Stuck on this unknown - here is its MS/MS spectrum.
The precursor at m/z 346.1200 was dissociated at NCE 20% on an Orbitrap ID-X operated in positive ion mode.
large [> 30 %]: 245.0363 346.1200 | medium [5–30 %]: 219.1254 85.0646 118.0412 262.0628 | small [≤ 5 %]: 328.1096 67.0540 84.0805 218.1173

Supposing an [M+H]+ ion, M works out to 346.1200 - 1.0073 = 345.1127 Da.
Accurate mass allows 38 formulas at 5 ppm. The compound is C19H20ClNO3 (-1.3 ppm, 10 rings plus double bonds).
Diagnostic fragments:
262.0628 C14H13ClNO2+, loss of C5H8O
245.0363 C14H10ClO2+, loss of C5H11NO
219.1254 C13H17NO2+, loss of C6H4ClO
85.0646 C5H9O+, loss of C14H12ClNO2
Substructure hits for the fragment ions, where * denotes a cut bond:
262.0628 *NC(=O)c1ccc(COc2ccc(Cl)cc2)cc1
245.0363 *C(=O)c1ccc(COc2ccc(Cl)cc2)cc1
219.1254 *Cc1ccc(C(=O)NCC2CCCO2)cc1
85.0646 *CC1CCCO1
Answer: C19H20ClNO3, O=C(NCC1CCCO1)c1ccc(COc2ccc(Cl)cc2)cc1
